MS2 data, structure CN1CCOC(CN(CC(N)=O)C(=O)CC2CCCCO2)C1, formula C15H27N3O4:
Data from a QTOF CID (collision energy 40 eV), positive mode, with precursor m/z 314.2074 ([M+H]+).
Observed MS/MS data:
strong: 85.065,100.076,112.076,114.092,188.140
medium: 67.054,81.070,88.076,102.091,113.071,143.118,185.130,269.185
weak: 72.081,84.081,100.040
